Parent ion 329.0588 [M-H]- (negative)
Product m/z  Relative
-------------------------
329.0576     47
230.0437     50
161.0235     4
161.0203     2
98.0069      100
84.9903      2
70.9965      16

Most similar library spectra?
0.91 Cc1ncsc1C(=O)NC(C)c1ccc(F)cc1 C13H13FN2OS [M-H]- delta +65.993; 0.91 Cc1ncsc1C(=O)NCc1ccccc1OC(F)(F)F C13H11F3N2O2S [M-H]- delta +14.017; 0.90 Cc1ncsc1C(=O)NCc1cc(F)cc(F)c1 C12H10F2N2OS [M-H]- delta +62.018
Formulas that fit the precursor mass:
C9H16F5O5P (+1.6 ppm), C19H10F4O (-2.1 ppm), C14H13F3N2O2S (+3.3 ppm); 98 CHNOPSFCl formulas within 10 ppm
Determine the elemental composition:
C14H13F3N2O2S
Give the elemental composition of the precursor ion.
C14H12F3N2O2S-
Determine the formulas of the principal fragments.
230.0437 C10H7F3NO2-, 98.0069 C4H4NS-
Translate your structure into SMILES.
c1cc(C(C)NC(=O)c2scnc2C)ccc1OC(F)(F)F
MS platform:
Bruker timsTOF Pro 2
Energy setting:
20 eV
CCS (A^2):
173.8
